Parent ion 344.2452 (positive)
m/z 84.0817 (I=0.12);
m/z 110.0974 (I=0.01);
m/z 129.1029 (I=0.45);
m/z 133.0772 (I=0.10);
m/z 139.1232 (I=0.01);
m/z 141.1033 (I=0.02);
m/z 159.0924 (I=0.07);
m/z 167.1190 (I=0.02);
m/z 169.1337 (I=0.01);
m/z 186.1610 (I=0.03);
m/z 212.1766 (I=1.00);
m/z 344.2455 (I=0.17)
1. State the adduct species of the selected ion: [M+H]+
2. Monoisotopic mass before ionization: 343.2372
3. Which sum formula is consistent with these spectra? C19H29N5O
4. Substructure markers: 84.0817 = tetrahydropyridinium (piperidine type)
5. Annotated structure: CC(NC1CCN(CC(=O)N(C)C)CC1)c1nc2ccccc2n1C
6. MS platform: Bruker timsTOF Pro 2
7. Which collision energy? 20 eV
8. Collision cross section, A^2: 183.9
